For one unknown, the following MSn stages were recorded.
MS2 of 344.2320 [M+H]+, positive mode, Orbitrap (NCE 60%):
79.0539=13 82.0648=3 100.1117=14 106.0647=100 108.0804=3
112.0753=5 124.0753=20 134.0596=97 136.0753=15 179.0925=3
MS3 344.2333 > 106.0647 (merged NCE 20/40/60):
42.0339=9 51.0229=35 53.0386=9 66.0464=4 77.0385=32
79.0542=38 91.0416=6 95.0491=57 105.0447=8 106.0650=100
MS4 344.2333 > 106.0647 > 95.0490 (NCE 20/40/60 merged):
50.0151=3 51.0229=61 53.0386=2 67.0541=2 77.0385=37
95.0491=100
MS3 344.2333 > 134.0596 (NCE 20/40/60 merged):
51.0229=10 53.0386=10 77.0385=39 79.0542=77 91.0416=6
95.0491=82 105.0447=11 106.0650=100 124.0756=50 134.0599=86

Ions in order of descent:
C20H30N3O2+ -(C13H22N2O2)-> C7H8N+
C20H30N3O2+ -(C12H22N2O)-> C8H8NO+
{"formula": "C20H29N3O2", "smiles": "Cc1ccc(C(=O)N2CCC(C(=O)N3CCC(C)CC3)CC2)c(C)n1", "name": "2,6-dimethyl-3-[4-(4-methylpiperidine-1-carbonyl)piperidine-1-carbonyl]pyridine"}
